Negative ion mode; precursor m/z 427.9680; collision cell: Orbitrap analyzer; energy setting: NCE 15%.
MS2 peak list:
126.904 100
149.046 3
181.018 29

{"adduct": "[M-H]-", "formula": "C13H12IN5O2S", "fragments": "181.018 C6H5N4OS-; 126.904 I-", "groups": "amide, benzene ring, pyrazole", "smiles": "Cc1cc(C(=O)NNC(=S)NC(=O)c2ccccc2I)n[nH]1"}
